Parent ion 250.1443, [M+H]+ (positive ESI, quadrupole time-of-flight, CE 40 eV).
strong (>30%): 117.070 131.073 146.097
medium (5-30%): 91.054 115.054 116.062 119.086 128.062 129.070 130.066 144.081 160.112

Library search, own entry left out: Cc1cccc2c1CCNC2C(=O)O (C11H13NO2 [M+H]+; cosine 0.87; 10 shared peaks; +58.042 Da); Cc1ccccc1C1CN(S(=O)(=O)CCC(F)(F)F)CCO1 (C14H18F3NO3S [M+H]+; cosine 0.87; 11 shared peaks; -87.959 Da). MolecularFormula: C14H19NO3. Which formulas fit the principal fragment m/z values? 146.097 C10H12N+; 131.073 C9H9N+; 117.070 C9H9+. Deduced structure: c1(C2CN(C(C)C(=O)O)CCO2)ccccc1C.
